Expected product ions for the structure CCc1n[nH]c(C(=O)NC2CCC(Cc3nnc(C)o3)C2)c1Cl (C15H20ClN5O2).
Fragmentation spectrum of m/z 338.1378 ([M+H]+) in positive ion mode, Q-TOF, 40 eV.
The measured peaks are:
strong (> 30 %): 157.017 [C6H6ClN2O+]	165.103 [C9H13N2O+]
medium (5–30 %): 99.056 [C4H7N2O+]	182.129 [C9H16N3O+]
weak (≤ 5 %): 156.033 [C6H7ClN3+]
CCS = 176.5
